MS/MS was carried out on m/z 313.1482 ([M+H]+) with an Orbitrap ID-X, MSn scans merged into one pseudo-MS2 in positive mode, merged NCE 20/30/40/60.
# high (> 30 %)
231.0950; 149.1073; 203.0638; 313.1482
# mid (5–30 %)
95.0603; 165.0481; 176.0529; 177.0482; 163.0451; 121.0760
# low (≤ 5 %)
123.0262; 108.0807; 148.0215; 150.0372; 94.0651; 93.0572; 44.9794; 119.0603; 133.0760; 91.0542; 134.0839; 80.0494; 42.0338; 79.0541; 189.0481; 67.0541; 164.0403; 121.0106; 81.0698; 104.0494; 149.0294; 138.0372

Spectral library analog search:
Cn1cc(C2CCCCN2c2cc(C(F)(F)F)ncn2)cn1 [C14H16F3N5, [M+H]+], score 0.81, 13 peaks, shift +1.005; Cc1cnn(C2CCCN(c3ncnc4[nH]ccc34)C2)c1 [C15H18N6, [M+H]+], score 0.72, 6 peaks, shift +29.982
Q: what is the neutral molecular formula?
C17H20N4S
Which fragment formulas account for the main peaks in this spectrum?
231.0950 C13H15N2S+, 203.0638 C11H11N2S+, 149.1073 C9H13N2+
Canonical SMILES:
Cc1cccc2sc(N3CCCCC3c3cnn(C)c3)nc12
